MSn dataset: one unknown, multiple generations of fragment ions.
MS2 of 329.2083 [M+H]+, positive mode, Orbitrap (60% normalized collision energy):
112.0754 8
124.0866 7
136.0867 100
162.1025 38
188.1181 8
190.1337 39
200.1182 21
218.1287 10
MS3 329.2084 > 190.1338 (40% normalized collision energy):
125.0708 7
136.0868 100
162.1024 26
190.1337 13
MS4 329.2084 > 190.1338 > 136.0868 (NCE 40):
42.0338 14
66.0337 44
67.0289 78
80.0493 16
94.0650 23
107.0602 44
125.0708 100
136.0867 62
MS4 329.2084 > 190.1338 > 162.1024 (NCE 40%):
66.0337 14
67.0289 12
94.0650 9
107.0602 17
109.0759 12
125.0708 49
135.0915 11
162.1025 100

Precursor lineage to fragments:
C17H25N6O+ -(C6H9N3O)-> C11H16N3+ -(C4H6)-> C7H10N3+
C17H25N6O+ -(C6H9N3O)-> C11H16N3+ -(C2H4)-> C9H12N3+
1. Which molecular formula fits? C17H24N6O
2. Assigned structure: Cc1cc(C)nc(N2CCC(C(=O)NCCn3cccn3)CC2)n1
